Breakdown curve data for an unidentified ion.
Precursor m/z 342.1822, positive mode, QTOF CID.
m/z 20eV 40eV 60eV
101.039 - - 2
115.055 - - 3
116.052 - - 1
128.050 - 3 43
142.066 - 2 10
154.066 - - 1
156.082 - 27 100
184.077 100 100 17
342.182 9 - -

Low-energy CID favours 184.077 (C12H10NO+), whereas high-energy CID favours 156.082 (C11H10N+).
- Note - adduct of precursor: [M+H]+
- Which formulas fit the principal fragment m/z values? 184.077 C12H10NO+; 156.082 C11H10N+; 128.050 C9H6N+
- Write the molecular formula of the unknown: C19H23N3O3
- Propose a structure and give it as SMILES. n1c(CCC(=O)N2CCCC(O)(CC(N)=O)C2)ccc2ccccc12
